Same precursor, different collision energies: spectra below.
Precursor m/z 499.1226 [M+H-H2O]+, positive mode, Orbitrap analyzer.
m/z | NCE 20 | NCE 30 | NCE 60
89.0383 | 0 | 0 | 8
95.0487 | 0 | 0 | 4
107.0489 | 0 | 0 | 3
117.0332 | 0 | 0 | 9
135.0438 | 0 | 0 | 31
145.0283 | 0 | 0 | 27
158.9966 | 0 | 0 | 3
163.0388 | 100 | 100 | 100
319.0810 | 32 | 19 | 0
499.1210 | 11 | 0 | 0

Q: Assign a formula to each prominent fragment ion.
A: 319.0810 C16H15O7+, 163.0388 C9H7O3+, 145.0283 C9H5O2+, 135.0438 C8H7O2+
Q: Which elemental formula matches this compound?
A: C25H24O12
Q: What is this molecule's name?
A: Dicaffeoylquinic acid
Q: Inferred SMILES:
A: O=C(C=Cc1ccc(O)c(O)c1)OC1CC(O)(C(=O)O)CC(OC(=O)C=Cc2ccc(O)c(O)c2)C1O
